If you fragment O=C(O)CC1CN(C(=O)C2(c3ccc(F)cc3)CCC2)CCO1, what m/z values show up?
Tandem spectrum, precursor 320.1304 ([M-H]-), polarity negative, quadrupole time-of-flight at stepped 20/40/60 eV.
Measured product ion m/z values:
86.0230	2	C3H4NO2-
149.0769	39	C10H10F-
193.0668	62	C11H10FO2-
236.1086	9	C16H14NO-
320.1303	100	C17H19FNO4-
Ion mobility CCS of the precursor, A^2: 182.8
